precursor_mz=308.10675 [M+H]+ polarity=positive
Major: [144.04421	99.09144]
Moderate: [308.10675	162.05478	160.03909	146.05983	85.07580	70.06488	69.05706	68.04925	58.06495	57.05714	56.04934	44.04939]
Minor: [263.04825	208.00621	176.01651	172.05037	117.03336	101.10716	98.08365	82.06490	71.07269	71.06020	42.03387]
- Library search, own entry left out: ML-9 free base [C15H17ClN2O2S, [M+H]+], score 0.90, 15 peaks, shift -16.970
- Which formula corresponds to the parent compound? C14H17N3O3S
- Annotated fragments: 144.04421 C9H6NO+, 99.09144 C5H11N2+, 70.06488 C4H8N+
- Can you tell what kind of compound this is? Organoheterocyclic compounds > Isoquinolines and derivatives > Isoquinolones and derivatives
- Annotated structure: c1(S(=O)(=O)N2CCCNCC2)cccc2c(=O)[nH]ccc12
- Compound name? Hydroxyfasudil
- Instrument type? Orbitrap ID-X
- Which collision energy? NCE 45
